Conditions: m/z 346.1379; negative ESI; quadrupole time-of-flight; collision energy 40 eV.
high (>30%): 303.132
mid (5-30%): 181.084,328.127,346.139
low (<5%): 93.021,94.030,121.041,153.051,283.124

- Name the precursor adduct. [M-H]-
- neutral_monoisotopic_mass: 347.1445
- Fragment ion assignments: 328.127 C18H16F2N3O-, 303.132 C17H17F2N2O-, 181.084 C11H11F2-
- Assigned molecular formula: C18H19F2N3O2
- Groups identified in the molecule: amide, benzene ring, piperidine, aryl fluoride
- Deduced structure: c1(C(=O)N2CCC(Cc3ccc(F)c(F)c3)CC2)c[nH]c(C(N)=O)c1
- Compound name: 4-{4-[(3,4-difluorophenyl)methyl]piperidine-1-carbonyl}-1H-pyrrole-2-carboxamide
